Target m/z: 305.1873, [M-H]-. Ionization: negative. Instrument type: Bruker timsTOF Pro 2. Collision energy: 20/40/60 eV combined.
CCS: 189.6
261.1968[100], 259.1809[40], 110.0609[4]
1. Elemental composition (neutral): C17H26N2O3
2. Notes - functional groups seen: carboxylic acid, amide, tertiary amine, piperidine
3. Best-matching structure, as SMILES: O=C(O)C1(C(=O)NCC2CCCN(CC3CC3)C2)CC=CC1
4. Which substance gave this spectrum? 1-({[1-(cyclopropylmethyl)piperidin-3-yl]methyl}carbamoyl)cyclopent-3-ene-1-carboxylic acid
